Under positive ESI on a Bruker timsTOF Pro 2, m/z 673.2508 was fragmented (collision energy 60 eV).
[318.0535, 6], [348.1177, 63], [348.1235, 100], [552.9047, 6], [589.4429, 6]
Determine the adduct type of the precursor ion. [2M+Na]+
Composition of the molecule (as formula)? C19H19NO4
IHD? 11
